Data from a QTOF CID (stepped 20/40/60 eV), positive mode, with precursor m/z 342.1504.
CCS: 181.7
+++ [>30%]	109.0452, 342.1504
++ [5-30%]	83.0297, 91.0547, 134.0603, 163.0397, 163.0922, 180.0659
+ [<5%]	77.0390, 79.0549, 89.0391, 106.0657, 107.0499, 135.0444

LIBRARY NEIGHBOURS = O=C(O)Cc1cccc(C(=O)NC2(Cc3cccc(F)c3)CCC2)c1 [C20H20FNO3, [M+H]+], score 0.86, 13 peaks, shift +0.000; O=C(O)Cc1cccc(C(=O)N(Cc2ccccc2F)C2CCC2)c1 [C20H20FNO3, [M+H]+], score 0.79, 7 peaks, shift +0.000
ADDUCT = [M+H]+
FORMULA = C20H20FNO3
DIAGNOSTIC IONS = 109.0452 = fluorobenzyl; 91.0547 = benzyl/tropylium
RDBE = 11
GROUPS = carboxylic acid; amide; benzene ring; aryl fluoride
SMILES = C1CC(CNC(=O)c2cccc(CC(=O)O)c2)(c2ccc(F)cc2)C1
